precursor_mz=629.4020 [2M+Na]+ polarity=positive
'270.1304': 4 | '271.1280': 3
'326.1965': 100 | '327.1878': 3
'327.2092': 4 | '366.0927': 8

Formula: C16H25N5O
Precursor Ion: C32H50N10NaO2+
Fragments: 270.1304 C12H17N5NaO+
Groups: amide, pyrazole
Smiles: c1ccnn1CC(=O)Nc1cc(C(C)(C)C)nn1C(C)(C)C
Instrument: Bruker timsTOF Pro 2
Collision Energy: 40 eV
Ccs: 262.1
